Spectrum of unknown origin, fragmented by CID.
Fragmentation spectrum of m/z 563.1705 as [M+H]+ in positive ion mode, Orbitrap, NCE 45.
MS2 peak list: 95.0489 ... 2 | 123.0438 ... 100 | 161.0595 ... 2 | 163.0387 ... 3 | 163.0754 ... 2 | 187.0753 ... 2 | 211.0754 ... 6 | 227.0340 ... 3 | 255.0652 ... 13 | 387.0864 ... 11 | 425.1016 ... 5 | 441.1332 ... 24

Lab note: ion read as [M+H]+, so M = 563.1705 - 1.0073 = 562.1632 Da.
There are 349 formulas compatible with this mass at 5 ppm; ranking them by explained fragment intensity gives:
C25H28F2N6O3S2 0.0 ppm, 100%
C27H26N6O6S -0.4 ppm, 100%
C21H25F3N6O9 -0.5 ppm, 100%
C34H26O8 +0.8 ppm, 100%
Fragment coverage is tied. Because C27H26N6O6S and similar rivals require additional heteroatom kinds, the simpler C34H26O8 is chosen (+0.8 ppm; RDBE 22).
Formulas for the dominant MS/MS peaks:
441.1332 C27H21O6+, loss of C7H6O2
387.0864 C23H15O6+, loss of C11H12O2
255.0652 C15H11O4+, loss of C19H16O4
211.0754 C14H11O2+, loss of C20H16O6
123.0438 C7H7O2+, loss of C27H20O6
Substructures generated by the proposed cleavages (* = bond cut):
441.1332 *C1=CC2c3c(O)cc(-c4cc5ccc(O)cc5o4)cc3OC3(*)Oc4cc(O)ccc4C(C1)C23
Any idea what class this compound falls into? Phenylpropanoids and polyketides / 2-arylbenzofuran flavonoids
Common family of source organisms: Moraceae
Here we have Albanol A, C34H26O8, whose SMILES is CC1=CC2c3c(O)cc(-c4cc5ccc(O)cc5o4)cc3OC3(c4ccc(O)cc4O)Oc4cc(O)ccc4C(C1)C23.
